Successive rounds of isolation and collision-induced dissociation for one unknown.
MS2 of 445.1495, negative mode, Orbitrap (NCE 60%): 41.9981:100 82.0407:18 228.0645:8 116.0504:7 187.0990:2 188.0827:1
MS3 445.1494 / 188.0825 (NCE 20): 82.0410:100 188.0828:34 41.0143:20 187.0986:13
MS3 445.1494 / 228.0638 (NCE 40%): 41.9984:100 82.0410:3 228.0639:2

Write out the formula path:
C22H20F3N4O3-, minus C11H11N3O2 gives C11H9F3NO-
Which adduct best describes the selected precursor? [M+HCOO]-
Identify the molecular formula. C21H19F3N4O
Write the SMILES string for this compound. n1[nH]c(C)nc1C(NC(=O)C1CC1c1ccc(C(F)(F)F)cc1)c1ccccc1
What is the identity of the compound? N-[(5-methyl-1H-1,2,4-triazol-3-yl)(phenyl)methyl]-2-[4-(trifluoromethyl)phenyl]cyclopropane-1-carboxamide
